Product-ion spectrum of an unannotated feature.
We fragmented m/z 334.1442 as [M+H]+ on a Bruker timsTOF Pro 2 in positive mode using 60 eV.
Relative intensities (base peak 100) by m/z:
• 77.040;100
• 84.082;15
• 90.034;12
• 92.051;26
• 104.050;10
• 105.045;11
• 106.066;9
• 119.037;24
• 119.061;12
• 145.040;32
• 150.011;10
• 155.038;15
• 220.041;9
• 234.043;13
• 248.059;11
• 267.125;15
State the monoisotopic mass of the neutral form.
333.1356
Do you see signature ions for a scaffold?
77.040 = phenyl
Which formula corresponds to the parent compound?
C16H20ClN5O
Anyone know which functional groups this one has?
primary amine, tertiary amine, aniline nitrogen, benzene ring, piperazine, aryl chloride
State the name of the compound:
5-[4-(2-aminoethyl)piperazin-1-yl]-4-chloro-2-phenyl-2,3-dihydropyridazin-3-one
Tentative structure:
NCCN1CCN(c2cnn(-c3ccccc3)c(=O)c2Cl)CC1
